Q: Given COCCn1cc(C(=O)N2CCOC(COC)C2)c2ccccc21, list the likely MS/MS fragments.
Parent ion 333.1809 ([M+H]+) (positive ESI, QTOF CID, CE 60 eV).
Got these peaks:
strong (>30%): 116.050 [C8H6N+] 144.045 [C9H6NO+] 202.087 [C12H12NO2+]
medium (5-30%): 89.039 115.055 [C9H7+] 129.058 [C9H7N+] 130.065 [C9H8N+] 158.061 [C10H8NO+] 170.061 [C11H8NO+]
weak (<5%): 103.054 142.066 [C10H8N+] 143.074 [C10H9N+]
